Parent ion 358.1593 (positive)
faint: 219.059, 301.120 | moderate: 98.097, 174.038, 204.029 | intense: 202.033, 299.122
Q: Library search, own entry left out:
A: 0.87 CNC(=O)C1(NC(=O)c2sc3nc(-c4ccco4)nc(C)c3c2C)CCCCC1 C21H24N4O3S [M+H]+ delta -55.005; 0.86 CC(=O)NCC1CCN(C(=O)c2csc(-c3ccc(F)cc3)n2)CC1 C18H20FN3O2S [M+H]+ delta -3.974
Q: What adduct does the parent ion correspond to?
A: [M+H]+
Q: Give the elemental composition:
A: C19H23N3O2S
Q: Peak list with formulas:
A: 299.122 C17H19N2OS+; 202.033 C11H8NOS+; 174.038 C10H8NS+; 98.097 C6H12N+
Q: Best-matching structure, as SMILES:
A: CNC(=O)C1(NC(=O)c2ccc(-c3cccs3)nc2C)CCCCC1
Q: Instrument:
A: Bruker timsTOF Pro 2
Q: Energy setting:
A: 40 eV
Q: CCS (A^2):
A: 192.2
